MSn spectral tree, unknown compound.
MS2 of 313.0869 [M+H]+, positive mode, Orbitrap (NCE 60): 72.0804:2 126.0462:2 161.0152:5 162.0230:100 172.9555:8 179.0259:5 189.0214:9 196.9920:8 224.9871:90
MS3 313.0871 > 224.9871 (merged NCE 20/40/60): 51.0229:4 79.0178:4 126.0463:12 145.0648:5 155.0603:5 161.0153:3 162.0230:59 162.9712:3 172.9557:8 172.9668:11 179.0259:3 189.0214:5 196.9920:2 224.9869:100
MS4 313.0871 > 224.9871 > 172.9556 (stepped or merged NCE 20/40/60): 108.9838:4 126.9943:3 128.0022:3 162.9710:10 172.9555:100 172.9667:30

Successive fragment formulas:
C15H19Cl2N2O+ -(C4H12N2)-> C11H7Cl2O+ -(C4H4)-> C7H3Cl2O+
1. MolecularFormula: C15H18Cl2N2O
2. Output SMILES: CN(C)CCNCc1ccc(-c2cc(Cl)cc(Cl)c2)o1
